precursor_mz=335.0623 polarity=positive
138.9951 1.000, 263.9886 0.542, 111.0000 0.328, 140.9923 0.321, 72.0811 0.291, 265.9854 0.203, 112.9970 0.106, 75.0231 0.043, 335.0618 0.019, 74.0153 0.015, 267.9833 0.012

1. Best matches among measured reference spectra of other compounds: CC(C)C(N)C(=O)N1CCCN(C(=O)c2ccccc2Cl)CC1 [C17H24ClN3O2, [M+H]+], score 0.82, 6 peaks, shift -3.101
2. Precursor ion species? [M+H]+
3. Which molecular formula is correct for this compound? C16H15ClN2O2S
4. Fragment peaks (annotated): 263.9886 C12H7ClNO2S+, 138.9951 C7H4ClO+, 111.0000 C6H4Cl+
5. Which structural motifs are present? amide, benzene ring, pyrrolidine, thiophene, aryl chloride
6. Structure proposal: O=C(Nc1sccc1C(=O)N1CCCC1)c1ccccc1Cl
7. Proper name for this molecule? 2-chloro-N-[3-(pyrrolidine-1-carbonyl)thiophen-2-yl]benzamide
8. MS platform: Bruker timsTOF Pro 2
9. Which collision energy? 20/40/60 eV combined
10. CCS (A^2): 173.0
